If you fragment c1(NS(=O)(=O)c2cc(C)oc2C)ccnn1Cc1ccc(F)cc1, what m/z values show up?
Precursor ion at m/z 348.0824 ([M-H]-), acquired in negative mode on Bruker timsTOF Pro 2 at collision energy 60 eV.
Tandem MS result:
BEGIN PEAKS
[63.9626]=7 [O2S-]
[65.0144]=3 [C3HN2-]
[79.0186]=18 [C5H3O-]
[81.0323]=100
[82.0293]=4
[91.0294]=3
[93.0339]=15 [C6H5O-]
[94.0410]=8 [C4H4N3-]
[95.0495]=75 [C6H7O-]
[106.0287]=3
[131.0484]=2
[132.0564]=36
[133.0396]=3
[149.0516]=16
[159.0124]=4 [C6H7O3S-]
[159.0447]=4
[174.0670]=24
[188.0630]=16 [C10H7FN3-]
[190.0797]=8 [C10H9FN3-]
END PEAKS
